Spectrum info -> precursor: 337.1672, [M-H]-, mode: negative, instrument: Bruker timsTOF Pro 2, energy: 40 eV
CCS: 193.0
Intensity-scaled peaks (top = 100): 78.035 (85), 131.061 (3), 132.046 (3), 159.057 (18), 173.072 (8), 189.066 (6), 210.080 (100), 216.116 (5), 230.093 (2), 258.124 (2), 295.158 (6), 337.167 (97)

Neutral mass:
338.1743
Fragment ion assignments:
295.158 C17H19N4O-; 216.116 C12H14N3O-; 210.080 C13H10N2O-; 173.072 C10H9N2O-; 159.057 C9H7N2O-; 78.035 C5H4N-
What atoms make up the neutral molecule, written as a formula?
C19H22N4O2
Q: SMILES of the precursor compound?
CC(=O)N1CCN(Cc2cccc(NC(=O)c3ccncc3)c2)CC1
